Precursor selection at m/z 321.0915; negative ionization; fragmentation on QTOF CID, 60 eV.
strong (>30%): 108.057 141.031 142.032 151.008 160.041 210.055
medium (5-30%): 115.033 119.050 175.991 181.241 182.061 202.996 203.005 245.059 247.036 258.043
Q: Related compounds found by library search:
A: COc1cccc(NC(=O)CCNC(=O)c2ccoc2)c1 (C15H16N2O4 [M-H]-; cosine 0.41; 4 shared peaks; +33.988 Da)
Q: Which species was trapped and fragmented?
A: [M-H]-
Q: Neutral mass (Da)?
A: 322.0997
Q: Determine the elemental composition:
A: C15H16ClFN4O
Q: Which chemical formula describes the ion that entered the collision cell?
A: C15H15ClFN4O-
Q: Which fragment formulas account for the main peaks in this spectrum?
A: 258.043 C13H9ClN3O-, 245.059 C12H10ClN4-, 210.055 C11H6N4O-, 182.061 C12H8NO-, 175.991 C9H3ClNO-, 108.057 C5H6N3-
Q: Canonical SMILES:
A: Cc1nc(C2CCCCN2C(=O)c2cc(Cl)ccc2F)n[nH]1
